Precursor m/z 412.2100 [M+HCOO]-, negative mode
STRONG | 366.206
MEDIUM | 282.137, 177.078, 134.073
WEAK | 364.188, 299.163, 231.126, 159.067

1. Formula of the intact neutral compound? C19H25N7O
2. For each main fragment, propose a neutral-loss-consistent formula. 366.206 C19H24N7O-; 177.078 C8H9N4O-; 134.073 C7H8N3-
3. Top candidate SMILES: Nc1nc(C2CC2)ncc1C(=O)N1CCC(c2nnc3n2CCCC3)CC1
4. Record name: 2-cyclopropyl-5-(4-{5H,6H,7H,8H-[1,2,4]triazolo[4,3-a]pyridin-3-yl}piperidine-1-carbonyl)pyrimidin-4-amine
5. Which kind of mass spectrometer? Bruker timsTOF Pro 2
6. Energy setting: 40 eV
7. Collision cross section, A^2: 206.2
